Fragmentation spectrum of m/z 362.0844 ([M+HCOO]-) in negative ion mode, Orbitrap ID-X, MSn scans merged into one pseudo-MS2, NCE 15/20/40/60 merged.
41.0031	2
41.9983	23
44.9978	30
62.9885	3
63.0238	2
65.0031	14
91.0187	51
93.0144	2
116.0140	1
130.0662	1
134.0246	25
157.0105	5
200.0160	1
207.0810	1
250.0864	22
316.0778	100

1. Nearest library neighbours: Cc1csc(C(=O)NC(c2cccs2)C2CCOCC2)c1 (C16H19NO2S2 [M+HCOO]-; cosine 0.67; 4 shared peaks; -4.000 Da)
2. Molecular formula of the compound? C17H13F2NO3
3. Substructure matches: amide; benzene ring
4. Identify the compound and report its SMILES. O=C(NC1Cc2ccccc2C1)c1ccc2c(c1)OC(F)(F)O2
